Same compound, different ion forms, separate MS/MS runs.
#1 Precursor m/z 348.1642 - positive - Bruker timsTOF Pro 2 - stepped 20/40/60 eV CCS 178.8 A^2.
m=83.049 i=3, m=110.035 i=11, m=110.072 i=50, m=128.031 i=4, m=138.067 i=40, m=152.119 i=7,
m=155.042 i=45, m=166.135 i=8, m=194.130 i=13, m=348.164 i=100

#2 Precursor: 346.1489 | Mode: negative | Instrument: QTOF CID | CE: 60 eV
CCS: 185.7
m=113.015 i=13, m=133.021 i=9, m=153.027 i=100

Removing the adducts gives 347.1569 from 348.1642 as [M+H]+; 347.1562 from 346.1489 as [M-H]-.
Q: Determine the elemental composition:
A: C17H19F2N5O
Q: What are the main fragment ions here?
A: from the [M+H]+ precursor, 194.130 C10H16N3O+; 155.042 C7H5F2N2+; 138.067 C6H8N3O+; 110.072 C5H8N3+; 110.035 C4H4N3O+
Q: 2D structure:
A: CCn1cc(NC(=O)C(C(C)C)n2cnc3cc(F)c(F)cc32)cn1
